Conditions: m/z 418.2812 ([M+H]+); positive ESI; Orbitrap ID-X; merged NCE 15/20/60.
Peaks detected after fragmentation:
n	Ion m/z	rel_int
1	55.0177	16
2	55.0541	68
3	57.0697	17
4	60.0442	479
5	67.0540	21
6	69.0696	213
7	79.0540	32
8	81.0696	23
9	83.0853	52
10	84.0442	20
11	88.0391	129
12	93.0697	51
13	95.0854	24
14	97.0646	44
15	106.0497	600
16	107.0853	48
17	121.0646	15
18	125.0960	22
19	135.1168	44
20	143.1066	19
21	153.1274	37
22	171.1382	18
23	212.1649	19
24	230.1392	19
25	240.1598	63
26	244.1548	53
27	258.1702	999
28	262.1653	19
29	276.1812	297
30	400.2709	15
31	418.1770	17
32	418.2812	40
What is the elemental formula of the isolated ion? C21H40NO7+
Which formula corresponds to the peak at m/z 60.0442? C2H6NO+
What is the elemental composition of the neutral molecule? C21H39NO7
How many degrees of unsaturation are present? 3
Is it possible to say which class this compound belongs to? Amino acids, peptides, and analogues
Structure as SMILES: CC(C)CCCCC(CC(=O)NC(CO)C(=O)O)OC(=O)CC(O)CCC(C)C
